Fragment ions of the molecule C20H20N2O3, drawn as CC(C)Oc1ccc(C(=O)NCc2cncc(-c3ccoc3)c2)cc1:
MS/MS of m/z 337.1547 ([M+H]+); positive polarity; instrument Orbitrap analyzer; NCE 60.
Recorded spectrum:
mz,intensity
111.044,2
121.028,100
130.065,5
158.060,19
173.071,4
174.079,2
175.087,14
277.097,4
295.108,3
